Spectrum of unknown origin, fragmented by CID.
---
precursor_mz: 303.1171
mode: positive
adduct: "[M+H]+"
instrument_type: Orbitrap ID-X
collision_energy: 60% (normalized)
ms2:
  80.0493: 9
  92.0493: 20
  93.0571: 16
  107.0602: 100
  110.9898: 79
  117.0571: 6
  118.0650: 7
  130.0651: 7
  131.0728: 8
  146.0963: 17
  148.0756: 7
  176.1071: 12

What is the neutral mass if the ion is [M+H]+? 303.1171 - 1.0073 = 302.1098 Da.
Of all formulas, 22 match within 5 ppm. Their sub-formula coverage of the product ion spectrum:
C13H19FN2O3S -0.7 ppm, 100%
C11H13F3N6O -1.6 ppm, 72%
C16H18N2O2S +3.1 ppm, 100%
Tie-break: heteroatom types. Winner C16H18N2O2S (+3.1 ppm, RDBE 9); runner-up C13H19FN2O3S needs more element kinds.
How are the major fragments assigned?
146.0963 C10H12N+, loss of C6H7NO2S
110.9898 C5H3OS+, loss of C11H16N2O
107.0602 C6H7N2+, loss of C10H12O2S
93.0571 C6H7N+, loss of C10H12NO2S
92.0493 C6H6N+, loss of C10H13NO2S
Compound: O=C(NC(c1cccnc1)C1CCOCC1)c1ccsc1; Formula: C16H18N2O2S
